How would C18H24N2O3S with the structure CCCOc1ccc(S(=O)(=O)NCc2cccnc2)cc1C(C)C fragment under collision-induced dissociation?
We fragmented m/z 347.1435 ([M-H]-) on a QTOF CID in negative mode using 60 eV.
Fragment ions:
63.963: I = 0.09 <O2S->
64.971: I = 0.33 <HO2S->
77.965: I = 0.07 <NO2S->
106.043: I = 0.07
119.049: I = 0.09
119.062: I = 0.05
133.065: I = 0.08 <C9H9O->
134.074: I = 1.00 <C9H10O->
146.059: I = 0.05
150.069: I = 0.31
239.119: I = 0.65
CCS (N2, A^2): 191.2
